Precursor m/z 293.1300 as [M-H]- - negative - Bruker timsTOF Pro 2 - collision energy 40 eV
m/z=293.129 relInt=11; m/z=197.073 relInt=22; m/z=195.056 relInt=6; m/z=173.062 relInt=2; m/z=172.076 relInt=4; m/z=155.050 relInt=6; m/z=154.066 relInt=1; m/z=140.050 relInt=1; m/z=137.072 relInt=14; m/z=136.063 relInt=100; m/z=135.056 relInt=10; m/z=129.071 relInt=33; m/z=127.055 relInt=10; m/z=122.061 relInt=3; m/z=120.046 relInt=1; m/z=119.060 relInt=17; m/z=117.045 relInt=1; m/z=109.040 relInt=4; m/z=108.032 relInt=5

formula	C18H18N2O2
fragments	197.073 C12H9N2O-, 136.063 C7H8N2O-, 129.071 C10H9-
smiles	O=C(Nc1noc2c1CCCC2)C1C2Cc3ccccc3C21
